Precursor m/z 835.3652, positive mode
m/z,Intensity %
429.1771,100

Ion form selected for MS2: [2M+Na]+. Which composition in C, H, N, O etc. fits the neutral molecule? C22H25F3N2O2. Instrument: Bruker timsTOF Pro 2. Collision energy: 40 eV. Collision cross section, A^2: 279.2.
